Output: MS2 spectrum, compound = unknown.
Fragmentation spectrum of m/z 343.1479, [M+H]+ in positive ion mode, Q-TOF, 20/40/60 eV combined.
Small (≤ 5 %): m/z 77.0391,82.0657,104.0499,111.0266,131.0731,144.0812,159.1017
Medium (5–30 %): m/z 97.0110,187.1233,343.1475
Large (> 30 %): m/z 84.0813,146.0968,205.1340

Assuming [M+H]+, subtracting the adduct gives 343.1479 - 1.0073 = 342.1406 Da for the neutral.
Elemental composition C19H22N2O2S (+1.2 ppm, RDBE 10), picked from 65 formulas within 10 ppm.
Proposed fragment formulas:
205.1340 C12H17N2O+, loss of C7H6OS
187.1233 C12H15N2+, loss of C7H8O2S
146.0968 C10H12N+, loss of C9H11NO2S
111.0266 C6H7S+, loss of C13H16N2O2
97.0110 C5H5S+, loss of C14H18N2O2
84.0813 C5H10N+, loss of C14H13NO2S; tetrahydropyridinium (piperidine type)
All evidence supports C19H22N2O2S with the connectivity CN(C(=O)CCc1ccsc1)C1CCCN(c2ccccc2)C1=O.
Without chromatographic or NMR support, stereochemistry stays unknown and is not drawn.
